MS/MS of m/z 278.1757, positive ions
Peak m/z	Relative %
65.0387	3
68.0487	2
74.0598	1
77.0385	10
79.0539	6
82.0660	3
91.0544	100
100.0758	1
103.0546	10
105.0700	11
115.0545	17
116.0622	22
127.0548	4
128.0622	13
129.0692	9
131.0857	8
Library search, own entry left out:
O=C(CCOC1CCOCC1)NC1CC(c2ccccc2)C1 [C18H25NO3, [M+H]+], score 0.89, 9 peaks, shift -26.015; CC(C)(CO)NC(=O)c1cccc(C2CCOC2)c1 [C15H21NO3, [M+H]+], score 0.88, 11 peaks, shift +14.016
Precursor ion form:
[M+H]+
Candidate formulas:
C16H23NO3 (+2.3 ppm), C14H25F2NS (+3.1 ppm), C11H24ClN5O (+5.4 ppm), C10H24N5O2P (+6.0 ppm), C14H20FN5 (-6.7 ppm); 9 CHNOPSFCl formulas within 10 ppm
What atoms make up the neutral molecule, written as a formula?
C16H23NO3
Formula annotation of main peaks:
129.0692 C10H9+, 128.0622 C10H8+, 116.0622 C9H8+, 115.0545 C9H7+, 105.0700 C8H9+, 103.0546 C8H7+, 91.0544 C7H7+, 77.0385 C6H5+
Tentative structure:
CCOCC(=O)N1CCOC(CCc2ccccc2)C1
Assigned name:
2-ethoxy-1-[2-(2-phenylethyl)morpholin-4-yl]ethan-1-one
Which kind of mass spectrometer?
Bruker timsTOF Pro 2
Which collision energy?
60 eV
Collision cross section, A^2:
160.9
